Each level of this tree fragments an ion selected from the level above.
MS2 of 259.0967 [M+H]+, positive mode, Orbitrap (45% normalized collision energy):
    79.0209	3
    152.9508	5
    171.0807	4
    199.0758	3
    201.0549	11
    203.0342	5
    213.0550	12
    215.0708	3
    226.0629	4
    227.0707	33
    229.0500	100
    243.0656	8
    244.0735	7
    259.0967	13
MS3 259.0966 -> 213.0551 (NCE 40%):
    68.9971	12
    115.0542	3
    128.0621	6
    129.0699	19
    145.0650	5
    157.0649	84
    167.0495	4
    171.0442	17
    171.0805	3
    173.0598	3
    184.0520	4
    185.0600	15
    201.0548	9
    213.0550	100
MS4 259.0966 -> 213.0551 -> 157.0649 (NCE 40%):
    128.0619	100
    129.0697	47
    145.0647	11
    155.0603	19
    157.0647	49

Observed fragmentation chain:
C15H15O4+ -(C2H6O)-> C13H9O3+ -(C2O2)-> C11H9O+
1. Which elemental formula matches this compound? C15H14O4
2. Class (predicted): Phenylpropanoids and polyketides > Coumarins and derivatives > Pyranocoumarins
3. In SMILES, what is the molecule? COc1c2c(cc3oc(=O)ccc13)OC(C)(C)C=C2
4. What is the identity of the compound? Xanthoxyletin
5. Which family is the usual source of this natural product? Rutaceae
